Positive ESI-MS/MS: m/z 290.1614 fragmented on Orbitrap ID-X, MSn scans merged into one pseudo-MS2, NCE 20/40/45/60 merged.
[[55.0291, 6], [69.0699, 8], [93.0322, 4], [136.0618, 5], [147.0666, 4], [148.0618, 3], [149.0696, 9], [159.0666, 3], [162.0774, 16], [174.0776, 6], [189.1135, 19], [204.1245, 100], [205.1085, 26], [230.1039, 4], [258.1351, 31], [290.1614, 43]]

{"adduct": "[M+H]+", "neutral_mass": "289.1539", "candidate_formulas": "C14H19N5O2 (+0.9 ppm), C9H22F3N5S (-2.3 ppm), C11H20FN5O3 (-3.1 ppm), C12H24N3O3P (-4.9 ppm); 7 CHNOPSFCl formulas within 5 ppm", "formula": "C14H19N5O2", "fragments": "258.1351 C13H16N5O+, 205.1085 C10H13N4O+, 204.1245 C10H14N5+, 189.1135 C10H13N4+, 162.0774 C7H8N5+", "smiles": "COCCc1nc(-c2cnc(C3CCCC3)nc2N)no1"}
